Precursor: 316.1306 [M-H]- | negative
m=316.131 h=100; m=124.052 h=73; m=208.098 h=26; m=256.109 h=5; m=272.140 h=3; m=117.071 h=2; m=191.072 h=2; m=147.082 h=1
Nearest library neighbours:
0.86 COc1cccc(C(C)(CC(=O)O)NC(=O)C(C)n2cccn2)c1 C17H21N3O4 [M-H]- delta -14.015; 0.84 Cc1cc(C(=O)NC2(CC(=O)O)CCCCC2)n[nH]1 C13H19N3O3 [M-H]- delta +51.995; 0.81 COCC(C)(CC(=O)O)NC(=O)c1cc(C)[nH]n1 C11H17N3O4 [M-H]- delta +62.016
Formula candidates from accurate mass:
C16H25ClFNS (-0.5 ppm), C16H19N3O4 (+1.0 ppm), C8H24ClN7O2S (-6.9 ppm); 41 CHNOPSFCl formulas within 10 ppm
Which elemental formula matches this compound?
C16H19N3O4
MS2 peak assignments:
256.109 C14H14N3O2-, 208.098 C11H14NO3-, 124.052 C5H6N3O-
Inferred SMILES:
COc1cccc(C(C)(CC(=O)O)NC(=O)Cn2cccn2)c1
Instrument:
Bruker timsTOF Pro 2
CE:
stepped 20/40/60 eV
CCS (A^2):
175.2
